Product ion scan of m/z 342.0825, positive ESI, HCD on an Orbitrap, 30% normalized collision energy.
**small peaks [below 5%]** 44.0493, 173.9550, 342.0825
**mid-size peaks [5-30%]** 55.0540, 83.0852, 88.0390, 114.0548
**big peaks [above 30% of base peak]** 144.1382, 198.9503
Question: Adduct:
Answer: [M+H]+
Question: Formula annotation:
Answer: C14H20BrN3O2
Question: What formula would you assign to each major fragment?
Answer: 198.9503 C6H4BrN2O+; 144.1382 C8H18NO+; 114.0548 C5H8NO2+; 88.0390 C3H6NO2+; 83.0852 C6H11+; 55.0540 C4H7+
Question: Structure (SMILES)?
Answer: CC(C)CC1COCCN1C(=O)Nc1ccncc1Br
